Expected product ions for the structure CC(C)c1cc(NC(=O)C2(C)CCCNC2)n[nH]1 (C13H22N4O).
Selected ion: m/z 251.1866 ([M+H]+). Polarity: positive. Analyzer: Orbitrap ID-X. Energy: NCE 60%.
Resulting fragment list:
98.0962 100 C6H12N+
126.1023 58 C6H12N3+
84.0553 53 C3H6N3+
70.0649 53 C4H8N+
69.0696 13 C5H9+
56.0493 10 C3H6N+
96.0554 7
138.1024 4 C7H12N3+
